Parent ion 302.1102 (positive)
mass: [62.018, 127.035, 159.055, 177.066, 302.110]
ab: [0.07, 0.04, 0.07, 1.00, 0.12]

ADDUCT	[M+H]+
NEUTRAL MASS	301.1027
FORMULA	C16H13F2N3O
PRECURSOR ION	C16H14F2N3O+
GROUPS	amide, benzene ring, pyridine, imidazole, aryl fluoride
SMILES	C(NC(=O)c1cn2cccc(C)c2n1)c1cc(F)cc(F)c1
NAME	N-[(3,5-DIFLUOROPHENYL)METHYL]-8-METHYLIMIDAZO[1,2-A]PYRIDINE-2-CARBOXAMIDE
INSTRUMENT	Orbitrap ID-X
COLLISION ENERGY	30% (normalized)
